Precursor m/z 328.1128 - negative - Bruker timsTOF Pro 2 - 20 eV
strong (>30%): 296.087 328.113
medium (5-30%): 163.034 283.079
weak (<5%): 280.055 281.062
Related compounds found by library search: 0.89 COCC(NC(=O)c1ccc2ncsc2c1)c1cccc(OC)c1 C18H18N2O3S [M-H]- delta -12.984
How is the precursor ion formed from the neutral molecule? [M-H]-
Which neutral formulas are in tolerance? C8H21FN7O2PS (+0.5 ppm), C11H18F3N3O5 (+0.7 ppm), C17H19N3O2S (+0.8 ppm), C16H21ClFNO3 (+2.1 ppm), C11H25Cl2N5S (-2.1 ppm); 52 CHNOPSFCl formulas within 10 ppm
Neutral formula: C17H19N3O2S
Formula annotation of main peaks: 296.087 C16H14N3OS-, 163.034 C8H7N2S-
Translate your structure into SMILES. N(c1ncnc2scc(C)c12)C(COC)c1cccc(OC)c1
